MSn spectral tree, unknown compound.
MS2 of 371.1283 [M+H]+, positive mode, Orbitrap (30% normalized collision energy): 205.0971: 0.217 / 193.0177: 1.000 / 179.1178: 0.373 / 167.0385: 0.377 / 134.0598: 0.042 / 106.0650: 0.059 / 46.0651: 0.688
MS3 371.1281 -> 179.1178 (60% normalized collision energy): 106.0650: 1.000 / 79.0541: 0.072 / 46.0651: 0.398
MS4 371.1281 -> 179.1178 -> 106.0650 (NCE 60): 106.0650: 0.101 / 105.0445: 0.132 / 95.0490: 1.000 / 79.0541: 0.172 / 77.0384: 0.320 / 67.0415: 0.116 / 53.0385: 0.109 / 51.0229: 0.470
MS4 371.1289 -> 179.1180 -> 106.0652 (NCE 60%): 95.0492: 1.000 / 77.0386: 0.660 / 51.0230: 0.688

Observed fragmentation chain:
C17H19N6O2S+ -(C7H4N4OS)-> C10H15N2O+ -(C3H7NO)-> C7H8N+
C17H19N6O2S+ -(C7H4N4OS)-> C10H15N2O+ -(C3H7NO)-> C7H8N+
1. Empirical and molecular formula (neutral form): C17H18N6O2S
2. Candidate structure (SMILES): CN(C)C(=O)Cc1ccccc1NC(=O)Nc1cn[nH]c1-c1nccs1
